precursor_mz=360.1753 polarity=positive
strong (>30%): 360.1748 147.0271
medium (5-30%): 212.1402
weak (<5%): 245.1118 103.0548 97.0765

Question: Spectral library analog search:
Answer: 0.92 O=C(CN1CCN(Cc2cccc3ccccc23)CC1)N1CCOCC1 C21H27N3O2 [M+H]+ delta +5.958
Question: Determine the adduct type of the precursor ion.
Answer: [M+H]+
Question: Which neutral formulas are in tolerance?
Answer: C19H25N3O2S (+3.6 ppm), C11H21N9O5 (+4.1 ppm), C24H25NS (-7.6 ppm), C20H26NO3P (+8.3 ppm); 63 CHNOPSFCl formulas within 10 ppm
Question: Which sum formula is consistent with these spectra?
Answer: C19H25N3O2S
Question: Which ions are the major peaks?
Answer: 212.1402 C10H18N3O2+, 147.0271 C9H7S+, 97.0765 C5H9N2+
Question: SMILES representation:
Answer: O=C(CN1CCN(Cc2csc3ccccc23)CC1)N1CCOCC1
Question: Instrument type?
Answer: Bruker timsTOF Pro 2
Question: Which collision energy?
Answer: stepped 20/40/60 eV
Question: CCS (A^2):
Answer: 186.5
